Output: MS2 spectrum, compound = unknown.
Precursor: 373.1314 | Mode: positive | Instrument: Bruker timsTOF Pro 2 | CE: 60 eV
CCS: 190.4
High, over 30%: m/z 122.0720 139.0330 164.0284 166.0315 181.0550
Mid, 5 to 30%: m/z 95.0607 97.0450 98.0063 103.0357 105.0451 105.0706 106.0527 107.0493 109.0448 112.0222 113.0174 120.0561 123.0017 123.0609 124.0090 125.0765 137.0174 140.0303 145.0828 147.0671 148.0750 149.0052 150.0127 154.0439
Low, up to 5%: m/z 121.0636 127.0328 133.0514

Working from [M+H]+: M = 373.1314 - 1.0073 = 372.1241 Da.
Of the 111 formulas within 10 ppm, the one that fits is C16H19F3N4OS (+2.6 ppm, RDBE 8).
Diagnostic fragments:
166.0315 C8H8NOS+, loss of C8H12F3N3
139.0330 C6H7N2S+, loss of C10H13F3N2O
125.0765 C8H10F+, loss of C8H10F2N4OS
113.0174 C4H5N2S+, loss of C12H15F3N2O
107.0493 C7H7O+, loss of C9H13F3N4S
Record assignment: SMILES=Cn1cc(-c2csc(NC(=O)CC3CCC(C(F)(F)F)CC3)n2)cn1; formula=C16H19F3N4OS
